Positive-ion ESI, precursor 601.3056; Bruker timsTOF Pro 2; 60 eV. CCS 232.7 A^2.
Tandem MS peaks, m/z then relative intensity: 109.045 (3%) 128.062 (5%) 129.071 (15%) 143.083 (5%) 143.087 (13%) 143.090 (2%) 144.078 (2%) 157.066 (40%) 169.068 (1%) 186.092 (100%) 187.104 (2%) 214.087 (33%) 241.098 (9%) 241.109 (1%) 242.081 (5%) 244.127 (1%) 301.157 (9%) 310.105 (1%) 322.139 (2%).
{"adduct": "[2M+H]+", "neutral_mass": "300.1474", "precursor_ion": "C34H41N4O6+", "fragments": "301.157 C17H21N2O3+, 242.081 C14H12NO3+, 241.098 C14H13N2O2+, 214.087 C13H12NO2+, 186.092 C12H12NO+, 157.066 C11H9O+, 143.087 C11H11+, 129.071 C10H9+", "formula": "C17H20N2O3", "rdbe": "9", "groups": "amide; imide; benzene ring", "smiles": "CCCNC(=O)CN1C(=O)CC2(CCc3ccccc32)C1=O", "name": "2-{2',5'-dioxo-2,3-dihydrospiro[indene-1,3'-pyrrolidin]-1'-yl}-N-propylacetamide"}
